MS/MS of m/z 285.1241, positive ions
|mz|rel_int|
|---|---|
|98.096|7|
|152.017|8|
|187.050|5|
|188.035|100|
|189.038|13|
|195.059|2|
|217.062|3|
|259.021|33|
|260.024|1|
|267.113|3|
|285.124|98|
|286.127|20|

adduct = [M+H]+
neutral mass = 284.1161
formula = C16H16N2O3
precursor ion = C16H17N2O3+
fragments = 267.113 C16H15N2O2+; 188.035 C10H6NO3+; 187.050 C10H7N2O2+; 98.096 C6H12N+
smiles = C(=O)(c1ccc(-c2ccco2)[nH]c1=O)N1CC2CCC1C2
instrument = Bruker timsTOF Pro 2
collision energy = 20 eV
ccs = 163.4
